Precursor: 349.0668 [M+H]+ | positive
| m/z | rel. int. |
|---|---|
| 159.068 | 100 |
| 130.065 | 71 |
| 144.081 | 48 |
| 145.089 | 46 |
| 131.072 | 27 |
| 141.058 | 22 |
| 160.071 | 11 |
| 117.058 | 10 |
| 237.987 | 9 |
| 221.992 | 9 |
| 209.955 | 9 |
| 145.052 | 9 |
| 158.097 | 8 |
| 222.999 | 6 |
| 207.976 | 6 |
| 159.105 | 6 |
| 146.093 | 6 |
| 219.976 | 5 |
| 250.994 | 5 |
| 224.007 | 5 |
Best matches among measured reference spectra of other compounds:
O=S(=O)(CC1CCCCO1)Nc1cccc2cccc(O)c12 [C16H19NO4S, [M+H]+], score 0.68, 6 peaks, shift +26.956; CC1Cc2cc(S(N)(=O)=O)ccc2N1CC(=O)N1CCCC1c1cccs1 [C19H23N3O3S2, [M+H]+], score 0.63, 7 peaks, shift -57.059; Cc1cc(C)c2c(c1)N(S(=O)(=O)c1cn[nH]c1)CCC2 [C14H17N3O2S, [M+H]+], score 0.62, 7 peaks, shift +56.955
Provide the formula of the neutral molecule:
C15H17BrN4O
Product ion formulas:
237.987 C10H9BrNO+; 221.992 C10H9BrN+; 159.068 C8H7N4+
Double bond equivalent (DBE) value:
9
Top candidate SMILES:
Cn1nncc1C(=O)N1CCC(C)(C)c2ccc(Br)cc21
Which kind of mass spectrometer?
Bruker timsTOF Pro 2
Energy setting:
60 eV
CCS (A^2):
170.9
